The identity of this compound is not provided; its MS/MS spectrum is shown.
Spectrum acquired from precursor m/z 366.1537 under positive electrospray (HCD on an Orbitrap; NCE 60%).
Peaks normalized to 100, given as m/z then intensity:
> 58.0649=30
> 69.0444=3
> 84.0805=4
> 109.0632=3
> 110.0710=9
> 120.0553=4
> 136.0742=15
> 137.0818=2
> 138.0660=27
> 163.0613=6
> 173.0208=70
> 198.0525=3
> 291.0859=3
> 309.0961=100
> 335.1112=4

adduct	[M+H]+
formula	C17H18F3N5O
smiles	CN1CCN(c2ncc(NC(=O)c3ccc(C(F)(F)F)cc3)cn2)CC1
